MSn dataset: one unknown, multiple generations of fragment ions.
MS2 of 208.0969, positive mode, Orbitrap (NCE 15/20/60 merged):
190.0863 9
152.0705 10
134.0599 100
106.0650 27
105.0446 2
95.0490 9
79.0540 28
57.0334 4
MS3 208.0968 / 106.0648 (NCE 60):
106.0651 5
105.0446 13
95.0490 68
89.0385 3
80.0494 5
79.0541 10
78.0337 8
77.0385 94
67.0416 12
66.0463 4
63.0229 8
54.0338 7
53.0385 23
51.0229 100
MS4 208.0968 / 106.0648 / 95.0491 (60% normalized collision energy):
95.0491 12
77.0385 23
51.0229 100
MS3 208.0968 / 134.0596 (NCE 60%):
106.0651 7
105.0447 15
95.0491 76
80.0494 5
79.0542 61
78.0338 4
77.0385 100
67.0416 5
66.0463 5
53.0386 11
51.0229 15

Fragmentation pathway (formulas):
C11H14NO3+, minus C4H6O3 gives C7H8N+
C11H14NO3+, minus C3H6O2 gives C8H8NO+
Which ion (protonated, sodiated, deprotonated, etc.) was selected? [M+H]+
Give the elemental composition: C11H13NO3
Identify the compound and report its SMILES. CCC(=O)Nc1c(C)cccc1C(=O)O
